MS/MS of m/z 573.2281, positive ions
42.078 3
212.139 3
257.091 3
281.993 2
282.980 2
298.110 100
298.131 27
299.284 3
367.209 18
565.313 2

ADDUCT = [2M+Na]+
FORMULA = C12H21NO4S
INSTRUMENT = Bruker timsTOF Pro 2
COLLISION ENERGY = 20/40/60 eV combined
CCS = 216.3
